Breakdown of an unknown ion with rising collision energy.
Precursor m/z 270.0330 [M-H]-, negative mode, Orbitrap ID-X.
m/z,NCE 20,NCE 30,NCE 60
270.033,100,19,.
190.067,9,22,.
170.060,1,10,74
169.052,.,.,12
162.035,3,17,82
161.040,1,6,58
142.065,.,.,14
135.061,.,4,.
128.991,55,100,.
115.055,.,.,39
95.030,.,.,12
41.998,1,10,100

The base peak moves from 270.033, C12H10ClFNO3-, at the lowest energy to 41.998, CNO-, at the highest.
{"fragments": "190.067 C11H9FNO-, 170.060 C11H8NO-, 169.052 C11H7NO-, 161.040 C10H6FO-, 128.991 C6H3ClF-, 95.030 C6H4F-, 41.998 CNO-", "formula": "C12H11ClFNO3", "smiles": "O=C(O)C1CCCN1C(=O)c1cccc(F)c1Cl"}
